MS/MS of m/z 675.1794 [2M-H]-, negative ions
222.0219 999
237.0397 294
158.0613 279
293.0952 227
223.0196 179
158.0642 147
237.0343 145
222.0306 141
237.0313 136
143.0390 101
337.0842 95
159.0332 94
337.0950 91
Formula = C15H18N2O5S
Smiles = CCCC(NS(=O)(=O)c1ccc(OC)c2cccnc12)C(=O)O
Name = 2-(5-methoxyquinoline-8-sulfonamido)pentanoic acid
Instrument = Bruker timsTOF Pro 2
Collision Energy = 60 eV
Ccs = 237.7
